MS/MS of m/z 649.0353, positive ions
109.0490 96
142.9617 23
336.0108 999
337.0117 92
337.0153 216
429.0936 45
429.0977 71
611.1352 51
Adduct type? [2M+Na]+. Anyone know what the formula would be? C13H12FNO3S2. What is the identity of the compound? N-(3-fluoro-4-methanesulfinylphenyl)benzenesulfonamide. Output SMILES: c1cc(NS(=O)(=O)c2ccccc2)cc(F)c1S(C)=O. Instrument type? Bruker timsTOF Pro 2. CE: stepped 20/40/60 eV. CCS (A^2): 235.0.
